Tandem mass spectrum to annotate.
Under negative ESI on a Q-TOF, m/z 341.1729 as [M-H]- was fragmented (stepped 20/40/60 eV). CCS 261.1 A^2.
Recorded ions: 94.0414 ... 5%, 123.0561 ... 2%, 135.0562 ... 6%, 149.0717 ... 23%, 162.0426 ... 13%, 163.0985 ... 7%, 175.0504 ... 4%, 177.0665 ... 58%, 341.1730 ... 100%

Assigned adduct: [M-H]-. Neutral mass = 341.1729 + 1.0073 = 342.1802 Da.
With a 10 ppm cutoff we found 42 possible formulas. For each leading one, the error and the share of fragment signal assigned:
C17H22N6O2 -0.7 ppm, 100%
C12H23ClN10 +1.8 ppm, 100%
C15H21F3N6 +6.4 ppm, 100%
The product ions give C17H22N6O2 and C12H23ClN10 the same support; formula: C17H22N6O2 (-0.7 ppm, RDBE 10).
Fragment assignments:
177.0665 C9H9N2O2-, loss of C8H12N4
175.0504 C9H7N2O2-, loss of C8H14N4
163.0985 C8H11N4-, loss of C9H10N2O2
149.0717 C8H9N2O-, loss of C9H12N4O
135.0562 C7H7N2O-, loss of C10H14N4O
94.0414 C4H4N3-, loss of C13H17N3O2
Assign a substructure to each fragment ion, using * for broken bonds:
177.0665 *C(=O)CCc1c(C)nc(C)[nH]c1=O
163.0985 *N1CCN(c2ncccn2)CC1
149.0717 *CCc1c(C)nc(C)[nH]c1=O
135.0562 *Cc1c(C)nc(C)[nH]c1=O
Identified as 2,6-dimethyl-5-{3-oxo-3-[4-(pyrimidin-2-yl)piperazin-1-yl]propyl}-3,4-dihydropyrimidin-4-one (C17H22N6O2); SMILES: Cc1nc(C)c(CCC(=O)N2CCN(c3ncccn3)CC2)c(=O)[nH]1
